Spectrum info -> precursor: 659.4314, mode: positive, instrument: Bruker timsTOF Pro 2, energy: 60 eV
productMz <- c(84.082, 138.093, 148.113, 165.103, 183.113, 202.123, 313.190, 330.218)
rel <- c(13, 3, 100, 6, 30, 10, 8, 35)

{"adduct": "[2M+H]+", "formula": "C19H27N3O2", "fragments": "330.218 C19H28N3O2+, 202.123 C13H16NO+, 183.113 C9H15N2O2+, 148.113 C10H14N+, 84.082 C5H10N+", "smiles": "Cc1cc(C)c(N2CC(C(=O)N3CCCC(N)C3)CC2=O)c(C)c1"}
